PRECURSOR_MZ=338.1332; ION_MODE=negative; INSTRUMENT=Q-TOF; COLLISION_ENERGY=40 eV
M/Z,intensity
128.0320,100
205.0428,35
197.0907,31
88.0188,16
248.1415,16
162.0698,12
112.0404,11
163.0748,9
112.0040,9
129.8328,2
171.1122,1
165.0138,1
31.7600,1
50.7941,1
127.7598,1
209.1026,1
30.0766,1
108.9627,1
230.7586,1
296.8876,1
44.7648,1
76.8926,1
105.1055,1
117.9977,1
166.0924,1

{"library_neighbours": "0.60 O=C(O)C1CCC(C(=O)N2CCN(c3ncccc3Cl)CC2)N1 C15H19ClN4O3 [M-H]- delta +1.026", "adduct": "[M-H]-", "formula": "C16H19F2N3O3", "fragments": "197.0907 C10H11F2N2-; 128.0320 C6H4F2N-; 112.0404 C5H6NO2-; 112.0040 C4H2NO3-; 88.0188 C6H2N-", "name": "(2S,5R)-5-[4-(2,5-difluorophenyl)piperazine-1-carbonyl]pyrrolidine-2-carboxylic acid", "smiles": "O=C(O)C1CCC(C(=O)N2CCN(c3cc(F)ccc3F)CC2)N1"}
